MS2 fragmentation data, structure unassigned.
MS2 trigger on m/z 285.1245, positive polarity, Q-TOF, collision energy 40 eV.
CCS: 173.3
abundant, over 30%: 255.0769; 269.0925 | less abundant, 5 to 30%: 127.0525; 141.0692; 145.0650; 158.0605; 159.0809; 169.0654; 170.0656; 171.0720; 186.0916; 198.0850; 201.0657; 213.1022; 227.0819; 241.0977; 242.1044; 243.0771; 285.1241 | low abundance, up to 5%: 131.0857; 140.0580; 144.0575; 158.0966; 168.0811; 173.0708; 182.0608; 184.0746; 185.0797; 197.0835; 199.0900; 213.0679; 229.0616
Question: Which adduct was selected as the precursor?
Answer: [M+H]+
Question: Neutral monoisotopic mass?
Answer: 284.1161
Question: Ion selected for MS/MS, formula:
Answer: C16H17N2O3+
Question: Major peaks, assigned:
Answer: 269.0925 C15H13N2O3+, 255.0769 C14H11N2O3+, 241.0977 C14H13N2O2+, 227.0819 C13H11N2O2+, 145.0650 C10H9O+
Question: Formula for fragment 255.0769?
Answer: C14H11N2O3+
Question: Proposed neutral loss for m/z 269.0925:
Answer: CH4
Question: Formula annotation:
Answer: C16H16N2O3
Question: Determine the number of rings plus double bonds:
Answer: 10
Question: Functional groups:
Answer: methoxy, benzene ring, pyrimidine
Question: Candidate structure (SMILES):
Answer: COc1c[nH]c(C=Cc2ccc3c(c2)CC(C)O3)nc1=O
Question: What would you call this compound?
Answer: 5-methoxy-2-[2-(2-methyl-2,3-dihydro-1-benzofuran-5-yl)ethenyl]-1,4-dihydropyrimidin-4-one
